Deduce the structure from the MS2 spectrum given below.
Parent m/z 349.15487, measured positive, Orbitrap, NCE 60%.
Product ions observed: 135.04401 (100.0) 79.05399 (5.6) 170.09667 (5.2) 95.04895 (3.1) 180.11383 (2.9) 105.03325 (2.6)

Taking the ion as [M+H]+, the neutral mass is 349.15487 - 1.0073 = 348.1476 Da.
Mass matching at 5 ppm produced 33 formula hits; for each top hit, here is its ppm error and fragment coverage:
C21H20N2O3 +0.6 ppm, 100%
C11H18F2N8O3 +1.7 ppm, 100%
C18H21FN2O4 -2.7 ppm, 100%
C16H21ClN6O +3.0 ppm, 100%
C15H21N6O2P +3.5 ppm, 100%
Parsimony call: C21H20N2O3 (+0.6 ppm, RDBE 13) beats C11H18F2N8O3, which covers the fragments equally but needs more heteroatom kinds.
Reading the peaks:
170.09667 C12H12N+, loss of C9H9NO3
135.04401 C8H7O2+, loss of C13H14N2O; methylenedioxybenzyl or methoxybenzoyl
95.04895 C6H7O+, loss of C15H14N2O2
79.05399 C6H7+, loss of C15H14N2O3
Fragment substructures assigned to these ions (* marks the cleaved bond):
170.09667 *Cc1cccn1-c1ccc(C)cc1
135.04401 *Cc1ccc2c(c1)OCO2
79.05399 *c1ccc(*)cc1
Thus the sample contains N-[(2H-1,3-BENZODIOXOL-5-YL)METHYL]-2-[1-(4-METHYLPHENYL)-1H-PYRROL-2-YL]ACETAMIDE (C21H20N2O3), drawn as Cc1ccc(-n2cccc2CC(=O)NCc2ccc3c(c2)OCO3)cc1.
